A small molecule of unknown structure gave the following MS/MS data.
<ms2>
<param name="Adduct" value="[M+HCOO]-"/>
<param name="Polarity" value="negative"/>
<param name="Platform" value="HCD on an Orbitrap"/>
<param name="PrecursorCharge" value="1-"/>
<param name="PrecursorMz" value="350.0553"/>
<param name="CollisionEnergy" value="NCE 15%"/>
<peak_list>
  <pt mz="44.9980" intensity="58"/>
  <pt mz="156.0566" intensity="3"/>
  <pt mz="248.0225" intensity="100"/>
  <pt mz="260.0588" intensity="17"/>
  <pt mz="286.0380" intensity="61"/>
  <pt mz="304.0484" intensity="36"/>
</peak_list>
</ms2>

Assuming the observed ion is [M+HCOO]-, M is 350.0553 - 44.9982 = 305.0571 Da.
Of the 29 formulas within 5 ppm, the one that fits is C14H12ClN3O3 (+1.2 ppm, RDBE 10).
Product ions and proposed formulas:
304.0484 C14H11ClN3O3-, loss of formic acid from the adduct (CH2O2)
286.0380 C14H9ClN3O2-, loss of CH4O3
260.0588 C13H11ClN3O-, loss of C2H2O4
248.0225 C11H7ClN3O2-, loss of C4H6O3
Substructures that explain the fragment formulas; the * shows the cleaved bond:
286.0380 *C1CCN2C(=O)N(c3ccc(C#N)c(Cl)c3C)C(=O)C12
248.0225 *C1C(=O)N(c2ccc(C#N)c(Cl)c2C)C(=O)N1*
This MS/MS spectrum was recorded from Cc1c(N2C(=O)C3C(O)CCN3C2=O)ccc(C#N)c1Cl, which has the formula C14H12ClN3O3.
Identify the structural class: Azolidines / Imidazolidines
